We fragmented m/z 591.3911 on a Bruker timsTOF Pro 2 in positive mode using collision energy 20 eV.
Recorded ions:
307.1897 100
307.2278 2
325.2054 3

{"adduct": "[2M+Na]+", "formula": "C17H24N4", "precursor_ion": "C34H48N8Na+"}
